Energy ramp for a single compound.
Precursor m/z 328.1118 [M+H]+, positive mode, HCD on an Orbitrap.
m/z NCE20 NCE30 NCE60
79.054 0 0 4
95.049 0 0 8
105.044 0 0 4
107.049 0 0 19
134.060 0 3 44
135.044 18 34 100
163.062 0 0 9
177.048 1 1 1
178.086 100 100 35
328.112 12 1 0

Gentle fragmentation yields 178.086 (C10H12NO2+) as the main ion, while stronger fragmentation makes 135.044 (C8H7O2+) the main ion.
FORMULA	C17H17N3O2S
SMILES	COc1ccccc1C(=O)NCCn1ccc(-c2cccs2)n1
